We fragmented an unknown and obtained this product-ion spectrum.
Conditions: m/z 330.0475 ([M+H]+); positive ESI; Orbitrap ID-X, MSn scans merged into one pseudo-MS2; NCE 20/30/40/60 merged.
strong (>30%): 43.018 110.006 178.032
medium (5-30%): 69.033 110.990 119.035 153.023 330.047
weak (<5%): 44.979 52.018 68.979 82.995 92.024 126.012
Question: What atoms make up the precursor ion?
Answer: C14H12N5OS2+
Question: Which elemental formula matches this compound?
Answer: C14H11N5OS2
Question: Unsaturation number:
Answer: 12
Question: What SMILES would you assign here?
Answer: Cc1oc(-c2cccs2)nc1CSc1ncnc2nc[nH]c12
